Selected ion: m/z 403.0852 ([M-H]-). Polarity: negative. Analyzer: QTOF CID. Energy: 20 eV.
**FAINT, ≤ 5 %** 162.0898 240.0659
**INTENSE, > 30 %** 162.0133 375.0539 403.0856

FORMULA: C19H15F3N4OS
PRECURSOR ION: C19H14F3N4OS-
NEUTRAL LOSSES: C2H4 (ethylene) to 375.0539
RDBE: 13
SMILES: O=C(NC1(c2cccc(C(F)(F)F)c2)CCC1)c1cnc(-c2ncccn2)s1
